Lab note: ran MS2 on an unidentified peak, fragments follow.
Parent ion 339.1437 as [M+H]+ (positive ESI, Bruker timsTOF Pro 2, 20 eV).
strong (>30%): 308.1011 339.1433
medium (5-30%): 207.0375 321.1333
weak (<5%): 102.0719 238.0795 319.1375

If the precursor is [M+H]+, then M = 339.1437 - 1.0073 = 338.1364 Da.
At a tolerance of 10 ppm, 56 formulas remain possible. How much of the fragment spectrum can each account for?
C11H15FN10O2 +0.2 ppm, 100%
C16H17F3N4O +2.9 ppm, 100%
C10H19FN6O6 +4.2 ppm, 100%
Fragment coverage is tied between C16H17F3N4O and C11H15FN10O2; the assignment is C16H17F3N4O (+2.9 ppm, RDBE 9).
Explained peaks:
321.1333 C16H16F3N4+, loss of water (H2O)
308.1011 C15H13F3N3O+, loss of methylamine (CH5N)
238.0795 C11H10F2N3O+, loss of C5H8FN
207.0375 C10H5F2N2O+, loss of C6H13FN2
102.0719 C5H9FN+, loss of C11H9F2N3O
Bond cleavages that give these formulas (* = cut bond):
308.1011 *CC1CC(F)CN1C(=O)c1ccn(-c2c(F)cccc2F)n1
238.0795 *CN(*)C(=O)c1ccn(-c2c(F)cccc2F)n1
207.0375 *C(=O)c1ccn(-c2c(F)cccc2F)n1
The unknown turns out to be {[(2S,4S)-1-[1-(2,6-difluorophenyl)-1H-pyrazole-3-carbonyl]-4-fluoropyrrolidin-2-yl]methyl}(methyl)amine; its formula is C16H17F3N4O and its SMILES is CNCC1CC(F)CN1C(=O)c1ccn(-c2c(F)cccc2F)n1.
